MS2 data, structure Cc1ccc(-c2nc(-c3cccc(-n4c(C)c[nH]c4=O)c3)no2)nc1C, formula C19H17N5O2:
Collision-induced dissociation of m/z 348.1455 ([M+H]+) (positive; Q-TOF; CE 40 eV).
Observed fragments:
77.0393 10 C6H5+
79.0549 13 C6H7+
106.0660 100 C7H8N+
124.0766 6
CCS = 190.6
